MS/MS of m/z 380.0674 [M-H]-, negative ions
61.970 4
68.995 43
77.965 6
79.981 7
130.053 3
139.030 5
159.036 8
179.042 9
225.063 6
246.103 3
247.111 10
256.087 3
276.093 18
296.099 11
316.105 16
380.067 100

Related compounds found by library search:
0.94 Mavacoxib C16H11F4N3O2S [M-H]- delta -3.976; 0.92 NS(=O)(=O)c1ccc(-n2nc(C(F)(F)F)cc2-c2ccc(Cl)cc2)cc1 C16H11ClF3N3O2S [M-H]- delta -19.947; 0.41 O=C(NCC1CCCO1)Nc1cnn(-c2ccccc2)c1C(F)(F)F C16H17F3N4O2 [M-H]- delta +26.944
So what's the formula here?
C17H14F3N3O2S
Major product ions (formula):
225.063 C11H8F3N2-, 79.981 H2NO2S-, 77.965 NO2S-, 68.995 CF3-, 61.970 NOS-
Annotated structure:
Cc1ccc(-c2cc(C(F)(F)F)nn2-c2ccc(S(N)(=O)=O)cc2)cc1
Name:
celecoxib
Which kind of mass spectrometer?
Orbitrap ID-X
Energy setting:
NCE 20/45/60 merged
